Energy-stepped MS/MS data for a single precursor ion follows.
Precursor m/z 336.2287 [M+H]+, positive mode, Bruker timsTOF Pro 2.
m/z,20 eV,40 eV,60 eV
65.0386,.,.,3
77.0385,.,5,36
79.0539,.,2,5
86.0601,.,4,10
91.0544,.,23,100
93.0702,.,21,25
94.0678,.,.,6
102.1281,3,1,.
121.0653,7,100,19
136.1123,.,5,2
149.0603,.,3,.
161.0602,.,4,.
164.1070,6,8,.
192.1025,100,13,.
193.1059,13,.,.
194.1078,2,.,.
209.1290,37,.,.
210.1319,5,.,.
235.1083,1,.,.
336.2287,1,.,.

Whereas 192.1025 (C11H14NO2+) is the most intense fragment under gentle conditions, 91.0544 (C7H7+) prevails under harsh ones.
Major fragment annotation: 209.1290 C11H17N2O2+; 192.1025 C11H14NO2+; 121.0653 C8H9O+; 93.0702 C7H9+; 91.0544 C7H7+; 77.0385 C6H5+. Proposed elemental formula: C18H29N3O3. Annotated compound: N,N-dimethyl-2-[3-({[(2-methylpentan-3-yl)carbamoyl]amino}methyl)phenoxy]acetamide. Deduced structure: CCC(NC(=O)NCc1cccc(OCC(=O)N(C)C)c1)C(C)C.
